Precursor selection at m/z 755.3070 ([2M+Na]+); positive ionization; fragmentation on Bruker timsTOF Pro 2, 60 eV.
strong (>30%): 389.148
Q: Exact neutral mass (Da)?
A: 366.1580
Q: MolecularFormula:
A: C21H22N2O4
